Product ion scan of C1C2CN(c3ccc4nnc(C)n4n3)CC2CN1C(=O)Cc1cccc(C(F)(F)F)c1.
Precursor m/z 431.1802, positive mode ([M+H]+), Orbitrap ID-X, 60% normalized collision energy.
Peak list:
| Mass | Relative | label |
| ----- | ----- | ----- |
| 135.066 | 100 | C6H7N4+ |
| 159.041 | 70 |  |
| 245.151 | 43 | C12H17N6+ |
| 431.181 | 32 | C21H22F3N6O+ |
| 202.109 | 30 | C10H12N5+ |
| 44.049 | 27 | C2H6N+ |
| 82.065 | 21 | C5H8N+ |
| 141.051 | 20 | C8H7F2+ |
| 109.076 | 14 | C6H9N2+ |
| 411.175 | 13 | C21H21F2N6O+ |
| 176.093 | 12 | C8H10N5+ |
| 200.092 | 12 |  |
| 257.109 | 12 | C15H14FN2O+ |
| 243.135 | 11 |  |
| 162.077 | 9 | C7H8N5+ |
| 206.077 | 8 | C12H10F2N+ |
